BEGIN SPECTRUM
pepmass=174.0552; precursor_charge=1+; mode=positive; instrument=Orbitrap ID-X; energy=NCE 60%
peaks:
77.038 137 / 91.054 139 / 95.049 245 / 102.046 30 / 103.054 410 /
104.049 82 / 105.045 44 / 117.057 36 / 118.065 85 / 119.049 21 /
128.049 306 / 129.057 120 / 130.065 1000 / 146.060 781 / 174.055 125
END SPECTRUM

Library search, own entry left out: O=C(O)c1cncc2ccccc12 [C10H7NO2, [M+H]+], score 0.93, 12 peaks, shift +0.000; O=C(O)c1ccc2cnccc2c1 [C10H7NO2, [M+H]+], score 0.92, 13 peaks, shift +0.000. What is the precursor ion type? [M+H]+. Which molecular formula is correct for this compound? C10H7NO2. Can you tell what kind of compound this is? Quinoline carboxylic acids. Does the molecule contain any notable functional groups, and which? carboxylic acid; benzene ring; pyridine. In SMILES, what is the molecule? O=C(O)c1ccnc2ccccc12. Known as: Quinoline-4-carboxylic acid.
